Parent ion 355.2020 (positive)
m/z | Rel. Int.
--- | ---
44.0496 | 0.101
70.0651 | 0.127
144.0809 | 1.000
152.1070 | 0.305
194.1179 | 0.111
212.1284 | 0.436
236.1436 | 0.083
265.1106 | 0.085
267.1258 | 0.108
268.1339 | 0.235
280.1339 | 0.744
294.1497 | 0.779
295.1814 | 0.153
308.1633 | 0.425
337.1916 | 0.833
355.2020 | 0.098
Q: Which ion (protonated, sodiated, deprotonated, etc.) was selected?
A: [M+H]+
Q: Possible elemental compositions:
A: C13H28ClFN6O2 (+0.3 ppm), C21H26N2O3 (+1.1 ppm), C18H33ClF2S (-3.5 ppm); 21 CHNOPSFCl formulas within 5 ppm
Q: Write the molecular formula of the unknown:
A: C21H26N2O3
Q: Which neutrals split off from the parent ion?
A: H2O (water) to 337.1916
Q: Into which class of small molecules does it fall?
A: Alkaloids and derivatives / Eburnan-type alkaloids
Q: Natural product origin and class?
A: Alkaloids / Tryptophan alkaloids
Q: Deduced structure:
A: CCC12CCCN3CCc4c(n(c5ccccc45)C(O)(C(=O)OC)C1)C32
Q: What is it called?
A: vincamine
Q: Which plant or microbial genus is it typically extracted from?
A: Vinca
Q: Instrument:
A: Orbitrap ID-X
Q: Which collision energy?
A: NCE 45
